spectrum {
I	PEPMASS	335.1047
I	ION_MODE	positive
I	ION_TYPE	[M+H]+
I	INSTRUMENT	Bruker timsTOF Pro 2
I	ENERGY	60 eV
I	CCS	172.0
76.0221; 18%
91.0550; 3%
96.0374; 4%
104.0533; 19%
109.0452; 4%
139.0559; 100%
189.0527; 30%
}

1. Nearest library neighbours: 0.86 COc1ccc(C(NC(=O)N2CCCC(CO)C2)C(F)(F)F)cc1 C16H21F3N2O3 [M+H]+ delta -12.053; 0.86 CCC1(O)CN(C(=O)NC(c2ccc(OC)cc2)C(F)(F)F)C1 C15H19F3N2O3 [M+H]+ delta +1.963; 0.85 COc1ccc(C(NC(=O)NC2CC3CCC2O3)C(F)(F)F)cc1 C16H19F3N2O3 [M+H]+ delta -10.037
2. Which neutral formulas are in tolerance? C17H11FN6O (-1.2 ppm), C14H17F3N2O2S (+3.4 ppm), C19H20ClFS (+4.8 ppm), C18H20Cl2N2 (-8.8 ppm); 88 CHNOPSFCl formulas within 10 ppm
3. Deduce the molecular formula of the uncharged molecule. C14H17F3N2O2S
4. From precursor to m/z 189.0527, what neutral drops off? C5H10N2OS
5. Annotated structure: COc1ccc(C(NC(=O)N2CCSCC2)C(F)(F)F)cc1
